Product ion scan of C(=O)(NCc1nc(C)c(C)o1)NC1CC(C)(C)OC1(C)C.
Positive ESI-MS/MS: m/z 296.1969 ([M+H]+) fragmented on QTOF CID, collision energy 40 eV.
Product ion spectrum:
MAJOR, over 30%: 110.060
MODERATE, 5 to 30%: 109.101; 153.066
MINOR, up to 5%: 67.054; 69.034
Collision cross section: 172.4
